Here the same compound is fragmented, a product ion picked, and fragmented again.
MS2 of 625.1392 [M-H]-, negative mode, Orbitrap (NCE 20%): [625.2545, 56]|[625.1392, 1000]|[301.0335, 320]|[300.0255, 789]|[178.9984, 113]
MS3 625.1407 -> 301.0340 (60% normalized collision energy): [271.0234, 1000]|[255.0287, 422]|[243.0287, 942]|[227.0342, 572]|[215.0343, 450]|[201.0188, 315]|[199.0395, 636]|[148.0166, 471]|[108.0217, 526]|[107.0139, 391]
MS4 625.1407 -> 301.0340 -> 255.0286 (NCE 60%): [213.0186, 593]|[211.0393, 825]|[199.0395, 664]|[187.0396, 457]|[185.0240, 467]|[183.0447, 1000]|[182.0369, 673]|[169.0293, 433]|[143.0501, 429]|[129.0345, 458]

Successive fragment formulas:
C27H29O17- -(C12H20O10)-> C15H9O7- -(CH2O2)-> C14H7O5-
1. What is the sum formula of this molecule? C27H30O17
2. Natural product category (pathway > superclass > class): Shikimates and Phenylpropanoids / Flavonoids / Flavonols
3. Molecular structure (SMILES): c1(OC2OC(CO)C(OC3OC(CO)C(O)C(O)C3O)C(O)C2O)c(-c2ccc(O)c(O)c2)oc2cc(O)cc(O)c2c1=O
4. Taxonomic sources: Prunus persica, Prunus dulcis, Prunus avium
